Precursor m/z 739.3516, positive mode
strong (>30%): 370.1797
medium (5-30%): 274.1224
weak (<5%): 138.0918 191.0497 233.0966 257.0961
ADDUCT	[2M+H]+
FORMULA	C17H27N3O4S
FRAGMENTS	370.1797 C17H28N3O4S+
SMILES	O=C1CCC(NS(=O)(=O)C2CN(C(=O)C3CCCC3)C2)C2(CCC2)N1
NAME	1-cyclopentanecarbonyl-N-{6-oxo-5-azaspiro[3.5]nonan-9-yl}azetidine-3-sulfonamide
INSTRUMENT	Bruker timsTOF Pro 2
COLLISION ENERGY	40 eV
CCS	257.9
